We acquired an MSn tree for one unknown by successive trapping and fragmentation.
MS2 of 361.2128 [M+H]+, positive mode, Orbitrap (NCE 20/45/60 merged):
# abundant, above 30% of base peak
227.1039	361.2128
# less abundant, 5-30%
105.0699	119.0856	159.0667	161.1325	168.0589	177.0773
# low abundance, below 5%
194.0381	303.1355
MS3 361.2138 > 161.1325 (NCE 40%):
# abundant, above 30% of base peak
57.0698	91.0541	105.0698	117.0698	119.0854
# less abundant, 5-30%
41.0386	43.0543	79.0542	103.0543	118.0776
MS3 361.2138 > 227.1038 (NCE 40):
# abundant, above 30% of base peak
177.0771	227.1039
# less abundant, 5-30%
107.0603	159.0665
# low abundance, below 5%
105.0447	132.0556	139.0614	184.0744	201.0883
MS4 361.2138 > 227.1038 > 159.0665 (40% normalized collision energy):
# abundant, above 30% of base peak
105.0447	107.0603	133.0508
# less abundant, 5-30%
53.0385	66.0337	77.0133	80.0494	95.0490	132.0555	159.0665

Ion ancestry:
C21H25N6+ -(C9H8N6)-> C12H17+
C21H25N6+ -(C10H14)-> C11H11N6+
Formula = C21H24N6
Smiles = CC(C)Cc1ccc(C(C)c2nc3nccc(-c4ccnn4C)n3n2)cc1
